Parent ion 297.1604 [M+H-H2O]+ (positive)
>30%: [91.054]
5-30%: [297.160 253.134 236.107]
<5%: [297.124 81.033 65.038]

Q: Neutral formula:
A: C18H22N2O3
Q: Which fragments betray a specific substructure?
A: 91.054 = benzyl/tropylium
Q: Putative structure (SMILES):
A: c1ccccc1CN(CCC#N)C(=O)C1CCCCC1C(=O)O
Q: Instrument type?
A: Orbitrap ID-X
Q: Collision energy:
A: stepped or merged NCE 20/30/60
